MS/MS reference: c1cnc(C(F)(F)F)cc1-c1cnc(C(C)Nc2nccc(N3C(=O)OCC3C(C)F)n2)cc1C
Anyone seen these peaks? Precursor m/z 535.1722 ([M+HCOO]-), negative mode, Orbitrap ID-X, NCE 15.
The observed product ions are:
peakList = [(44.9978, 20, "CHO2-"), (445.1767, 22, "C22H21F4N6-"), (489.1652, 100, "C23H21F4N6O2-")]
